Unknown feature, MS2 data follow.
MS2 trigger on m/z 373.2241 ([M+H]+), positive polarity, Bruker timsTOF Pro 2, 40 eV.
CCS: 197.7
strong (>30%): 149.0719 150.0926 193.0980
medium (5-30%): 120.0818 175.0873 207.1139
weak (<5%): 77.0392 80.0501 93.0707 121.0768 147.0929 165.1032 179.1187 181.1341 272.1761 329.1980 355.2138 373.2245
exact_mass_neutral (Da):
372.2161
Q: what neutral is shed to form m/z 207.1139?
C9H14N2O
Predicted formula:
C20H28N4O3
Which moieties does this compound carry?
amide, methoxy, pyridine, pyrazole
Resolved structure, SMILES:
COc1c(C)cnc(CN(C)C(=O)c2c3c(nn2C)C(C)OC(C)C3)c1C
